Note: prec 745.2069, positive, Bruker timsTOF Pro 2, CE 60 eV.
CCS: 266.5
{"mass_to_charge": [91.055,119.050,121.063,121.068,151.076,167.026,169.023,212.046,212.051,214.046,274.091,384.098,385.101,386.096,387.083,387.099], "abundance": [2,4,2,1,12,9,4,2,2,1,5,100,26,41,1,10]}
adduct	[2M+Na]+
formula	C19H20ClNO4
groups	amide, alcohol, methoxy, benzene ring, aryl chloride
smiles	C(O)C(NC(=O)Cc1cc(Cl)cc2c1OCC2)c1ccccc1OC
